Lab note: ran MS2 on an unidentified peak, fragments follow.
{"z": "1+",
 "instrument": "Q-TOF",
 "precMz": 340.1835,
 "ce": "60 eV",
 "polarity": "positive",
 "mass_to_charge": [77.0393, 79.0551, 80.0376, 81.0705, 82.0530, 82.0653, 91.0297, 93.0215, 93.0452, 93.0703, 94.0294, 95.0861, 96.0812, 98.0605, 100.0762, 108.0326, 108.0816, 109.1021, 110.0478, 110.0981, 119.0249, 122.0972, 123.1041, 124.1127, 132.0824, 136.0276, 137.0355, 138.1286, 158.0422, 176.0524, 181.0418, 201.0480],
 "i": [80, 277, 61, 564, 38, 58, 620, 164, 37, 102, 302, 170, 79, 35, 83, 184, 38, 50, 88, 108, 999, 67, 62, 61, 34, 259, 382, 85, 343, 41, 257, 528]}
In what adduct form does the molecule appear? [M+H]+. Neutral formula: C17H23F2N3O2. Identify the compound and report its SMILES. CC1CCN(C(=O)Nc2cccc(OCC(F)F)n2)CC12CCC2.
